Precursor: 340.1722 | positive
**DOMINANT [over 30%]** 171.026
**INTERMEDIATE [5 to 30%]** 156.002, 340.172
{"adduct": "[M+H]+", "candidate_formulas": "C18H23F2NO3 (+1.0 ppm), C13H23F6NO2 (+4.8 ppm), C11H20F3N7O2 (+5.5 ppm), C18H26FNO2S (-5.6 ppm), C12H26ClN5O4 (-7.1 ppm); 35 CHNOPSFCl formulas within 10 ppm", "formula": "C18H23F2NO3", "precursor_ion": "C18H24F2NO3+", "fragments": "171.026 C8H5F2O2+; 156.002 C7H2F2O2+", "rdbe": "7", "groups": "amide; alcohol; methoxy; benzene ring; piperidine; aryl fluoride", "smiles": "COc1c(F)ccc(F)c1C(=O)N1CCC2(CCC(O)CC2)CC1", "instrument": "Bruker timsTOF Pro 2", "collision_energy": "40 eV", "ccs": "177.6"}
